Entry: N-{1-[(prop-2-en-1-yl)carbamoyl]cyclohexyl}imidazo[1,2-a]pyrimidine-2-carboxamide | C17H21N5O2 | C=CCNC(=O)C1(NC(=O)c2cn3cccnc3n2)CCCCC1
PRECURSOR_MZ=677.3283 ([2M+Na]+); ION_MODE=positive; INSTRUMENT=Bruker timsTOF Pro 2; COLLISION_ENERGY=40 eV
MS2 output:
184.155 3
350.160 100
Ion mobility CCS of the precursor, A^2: 258.1
